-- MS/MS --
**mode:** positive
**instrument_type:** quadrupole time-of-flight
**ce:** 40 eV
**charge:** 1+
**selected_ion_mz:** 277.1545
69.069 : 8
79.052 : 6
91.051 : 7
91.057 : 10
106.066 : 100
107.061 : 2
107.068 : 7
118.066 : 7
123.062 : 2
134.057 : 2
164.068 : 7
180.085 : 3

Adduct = [M+H]+
Formula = C15H20N2O3
Smiles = c1cccc(C(NC(=O)COC2CCCC2)C(N)=O)c1
